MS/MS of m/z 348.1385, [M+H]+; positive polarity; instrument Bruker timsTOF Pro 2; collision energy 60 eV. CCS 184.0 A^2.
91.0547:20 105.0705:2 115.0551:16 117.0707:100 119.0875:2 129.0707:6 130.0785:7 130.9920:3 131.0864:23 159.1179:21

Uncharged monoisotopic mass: 347.1304
Formulas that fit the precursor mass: C13H24ClF2NO5 (+0.3 ppm), C9H23ClFN7O2S (+1.7 ppm), C17H21N3O3S (+2.5 ppm); 73 CHNOPSFCl formulas within 10 ppm
State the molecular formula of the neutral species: C17H21N3O3S
Predicted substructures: amide, sulfone, benzene ring, imidazole
Deduced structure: CC(NC(=O)CS(=O)(=O)c1ncc[nH]1)c1ccc2c(c1)CCCC2
